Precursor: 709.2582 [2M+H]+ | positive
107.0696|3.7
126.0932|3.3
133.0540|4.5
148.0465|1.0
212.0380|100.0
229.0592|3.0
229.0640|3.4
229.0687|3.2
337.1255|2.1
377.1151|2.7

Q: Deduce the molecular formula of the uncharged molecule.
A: C16H22N2O5S
Q: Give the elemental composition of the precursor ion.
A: C32H45N4O10S2+
Q: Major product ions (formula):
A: 229.0640 C9H13N2O3S+; 212.0380 C9H10NO3S+; 126.0932 C7H12NO+
Q: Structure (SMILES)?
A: Cc1ccc(C(=O)NC2CCC(C(=O)O)CC2)cc1NS(C)(=O)=O
Q: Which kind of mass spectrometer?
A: Bruker timsTOF Pro 2
Q: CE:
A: 60 eV
Q: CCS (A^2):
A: 247.9
